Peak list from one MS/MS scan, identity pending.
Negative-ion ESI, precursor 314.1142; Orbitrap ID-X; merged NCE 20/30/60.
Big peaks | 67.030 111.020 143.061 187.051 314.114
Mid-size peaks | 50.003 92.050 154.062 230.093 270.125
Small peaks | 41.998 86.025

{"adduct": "[M-H]-", "formula": "C16H17N3O4", "smiles": "c1(C(=O)N2CCOC(CC(=O)O)C2)cncn1-c1ccccc1"}
